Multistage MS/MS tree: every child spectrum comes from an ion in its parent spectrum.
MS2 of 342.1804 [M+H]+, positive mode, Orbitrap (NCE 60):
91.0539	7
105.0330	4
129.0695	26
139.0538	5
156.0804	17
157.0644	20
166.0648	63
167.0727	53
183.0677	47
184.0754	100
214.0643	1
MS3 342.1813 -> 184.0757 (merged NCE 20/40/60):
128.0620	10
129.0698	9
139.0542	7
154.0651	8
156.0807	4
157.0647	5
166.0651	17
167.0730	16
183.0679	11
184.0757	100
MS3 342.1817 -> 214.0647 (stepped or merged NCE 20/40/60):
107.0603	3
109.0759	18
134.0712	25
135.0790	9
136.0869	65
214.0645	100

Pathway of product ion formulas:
C19H24N3O3+ -(C7H14N2O2)-> C12H10NO+
Q: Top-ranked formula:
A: C19H23N3O3
Q: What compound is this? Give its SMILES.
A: COCC(=O)N1CCN(C(=O)c2c[nH]cc2Cc2ccccc2)CC1
